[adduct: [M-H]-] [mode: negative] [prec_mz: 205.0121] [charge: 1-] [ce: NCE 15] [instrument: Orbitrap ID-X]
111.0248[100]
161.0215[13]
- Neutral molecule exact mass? 206.0191
- Identify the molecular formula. C8H5F3O3
- Connectivity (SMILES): O=C(O)c1c(F)cccc1OC(F)F
- Putative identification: 2-(difluoromethoxy)-6-fluorobenzoic acid
